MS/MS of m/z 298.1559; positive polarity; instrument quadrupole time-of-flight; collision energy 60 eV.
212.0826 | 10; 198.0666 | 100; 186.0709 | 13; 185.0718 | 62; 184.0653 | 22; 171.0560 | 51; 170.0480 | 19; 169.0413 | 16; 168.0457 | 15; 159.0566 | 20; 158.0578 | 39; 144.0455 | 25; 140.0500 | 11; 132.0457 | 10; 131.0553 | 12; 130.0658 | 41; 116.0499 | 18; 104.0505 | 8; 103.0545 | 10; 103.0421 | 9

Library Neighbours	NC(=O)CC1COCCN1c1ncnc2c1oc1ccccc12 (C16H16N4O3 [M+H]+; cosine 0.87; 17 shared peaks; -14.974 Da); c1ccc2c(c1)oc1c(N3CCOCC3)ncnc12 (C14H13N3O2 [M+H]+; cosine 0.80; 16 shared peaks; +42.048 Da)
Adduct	[M+H]+
Formula	C17H19N3O2
Fragments	212.0826 C12H10N3O+; 198.0666 C11H8N3O+; 171.0560 C10H7N2O+; 170.0480 C10H6N2O+; 169.0413 C10H5N2O+
Smiles	C(C)(C)C1CN(c2ncnc3c2oc2ccccc23)CCO1
